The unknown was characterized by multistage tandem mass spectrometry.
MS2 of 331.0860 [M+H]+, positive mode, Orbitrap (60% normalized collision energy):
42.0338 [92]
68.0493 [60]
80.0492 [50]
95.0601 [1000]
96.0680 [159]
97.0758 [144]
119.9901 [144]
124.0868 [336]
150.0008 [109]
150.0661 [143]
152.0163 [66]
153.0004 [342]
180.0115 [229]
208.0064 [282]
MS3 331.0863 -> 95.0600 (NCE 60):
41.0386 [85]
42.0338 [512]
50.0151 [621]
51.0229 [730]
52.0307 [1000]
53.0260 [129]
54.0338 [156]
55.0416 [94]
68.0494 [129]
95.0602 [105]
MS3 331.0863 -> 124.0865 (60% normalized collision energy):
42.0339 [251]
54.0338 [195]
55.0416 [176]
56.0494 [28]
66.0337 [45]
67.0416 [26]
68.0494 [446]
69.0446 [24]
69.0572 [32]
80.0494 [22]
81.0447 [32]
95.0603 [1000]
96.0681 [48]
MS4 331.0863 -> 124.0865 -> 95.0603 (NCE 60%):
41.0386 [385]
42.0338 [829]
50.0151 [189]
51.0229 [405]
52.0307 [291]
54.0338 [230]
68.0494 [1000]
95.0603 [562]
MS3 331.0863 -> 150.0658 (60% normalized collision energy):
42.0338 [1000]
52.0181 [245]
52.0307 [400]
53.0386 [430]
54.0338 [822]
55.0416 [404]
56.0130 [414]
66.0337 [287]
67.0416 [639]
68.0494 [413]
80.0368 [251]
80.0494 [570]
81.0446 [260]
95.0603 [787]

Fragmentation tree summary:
C15H15N4O3S+ -(C10H8N2O3S)-> C5H7N2+
C15H15N4O3S+ -(C9H5NO3S)-> C6H10N3+ -(CH3N)-> C5H7N2+
C15H15N4O3S+ -(C8H7NO2S)-> C7H8N3O+
Formula	C15H14N4O3S
Smiles	COC(=O)c1cc2[nH]c(C(=O)N3Cc4cnn(C)c4C3)cc2s1
